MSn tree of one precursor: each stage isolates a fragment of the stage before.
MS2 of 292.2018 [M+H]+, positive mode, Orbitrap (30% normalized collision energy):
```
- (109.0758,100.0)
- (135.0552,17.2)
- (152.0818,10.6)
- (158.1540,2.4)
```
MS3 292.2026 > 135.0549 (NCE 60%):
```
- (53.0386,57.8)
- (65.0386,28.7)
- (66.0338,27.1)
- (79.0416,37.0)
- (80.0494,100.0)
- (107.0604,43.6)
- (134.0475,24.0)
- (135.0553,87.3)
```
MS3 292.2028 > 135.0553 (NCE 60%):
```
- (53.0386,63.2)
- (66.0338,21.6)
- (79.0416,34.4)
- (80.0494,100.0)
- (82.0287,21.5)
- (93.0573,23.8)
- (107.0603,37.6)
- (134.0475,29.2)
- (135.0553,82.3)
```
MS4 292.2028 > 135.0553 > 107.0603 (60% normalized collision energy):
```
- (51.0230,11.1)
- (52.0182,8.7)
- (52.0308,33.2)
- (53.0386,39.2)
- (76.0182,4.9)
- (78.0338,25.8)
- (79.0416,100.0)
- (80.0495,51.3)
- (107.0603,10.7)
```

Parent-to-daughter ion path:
C16H26N3O2+ -(C9H19NO)-> C7H7N2O+ -(CO)-> C6H7N2+
Question: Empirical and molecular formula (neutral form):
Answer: C16H25N3O2
Question: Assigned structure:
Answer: Cc1cnccc1NC(=O)NC(C)(CO)C1CCCCC1
